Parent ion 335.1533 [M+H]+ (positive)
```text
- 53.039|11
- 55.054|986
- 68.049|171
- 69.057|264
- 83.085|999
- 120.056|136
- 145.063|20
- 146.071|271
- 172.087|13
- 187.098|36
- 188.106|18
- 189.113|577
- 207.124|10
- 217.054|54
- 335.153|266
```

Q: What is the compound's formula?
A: C16H22N4O2S
Q: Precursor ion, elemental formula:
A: C16H23N4O2S+
Q: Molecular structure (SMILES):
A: N#Cc1ccnc(N2CCN(S(=O)(=O)CC3CCCC3)CC2)c1
Q: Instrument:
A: Orbitrap ID-X
Q: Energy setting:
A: 30% (normalized)
